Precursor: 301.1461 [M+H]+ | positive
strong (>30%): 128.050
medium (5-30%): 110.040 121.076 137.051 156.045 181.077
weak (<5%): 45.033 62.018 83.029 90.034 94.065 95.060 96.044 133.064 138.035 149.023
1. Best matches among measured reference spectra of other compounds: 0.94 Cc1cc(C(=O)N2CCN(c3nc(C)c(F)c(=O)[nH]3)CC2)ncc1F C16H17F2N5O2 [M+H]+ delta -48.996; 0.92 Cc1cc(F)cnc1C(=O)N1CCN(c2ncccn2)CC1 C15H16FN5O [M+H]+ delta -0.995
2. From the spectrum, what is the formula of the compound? C16H17FN4O
3. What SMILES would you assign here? C1CN(c2ccccn2)CCN1C(=O)c1ccc(F)c(C)n1
4. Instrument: Orbitrap ID-X
5. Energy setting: NCE 60%
